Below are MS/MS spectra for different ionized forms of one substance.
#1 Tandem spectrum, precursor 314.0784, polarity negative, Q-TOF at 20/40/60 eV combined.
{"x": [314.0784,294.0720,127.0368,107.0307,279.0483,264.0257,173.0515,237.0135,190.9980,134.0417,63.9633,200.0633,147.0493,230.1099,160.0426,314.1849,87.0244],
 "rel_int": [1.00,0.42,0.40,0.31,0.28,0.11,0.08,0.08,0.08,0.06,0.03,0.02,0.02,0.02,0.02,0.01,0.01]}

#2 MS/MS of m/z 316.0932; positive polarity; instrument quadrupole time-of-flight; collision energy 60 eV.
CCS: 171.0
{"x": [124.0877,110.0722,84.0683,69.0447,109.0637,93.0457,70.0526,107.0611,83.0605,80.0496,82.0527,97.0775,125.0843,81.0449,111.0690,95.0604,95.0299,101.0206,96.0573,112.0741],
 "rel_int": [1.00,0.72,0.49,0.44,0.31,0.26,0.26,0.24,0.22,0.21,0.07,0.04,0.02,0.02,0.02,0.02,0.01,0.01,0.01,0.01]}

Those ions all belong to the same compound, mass 315.0857 from 314.0784 as [M-H]-, 315.0859 from 316.0932 as [M+H]+.
Formula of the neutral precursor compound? C13H15F2N3O2S. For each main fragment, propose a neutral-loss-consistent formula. from the [M+H]+ precursor, 97.0775 C5H9N2+; 83.0605 C4H7N2+; 82.0527 C4H6N2+; 80.0496 C5H6N+. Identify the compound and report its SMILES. CCc1nn(C)cc1NS(=O)(=O)c1cc(C)c(F)cc1F.
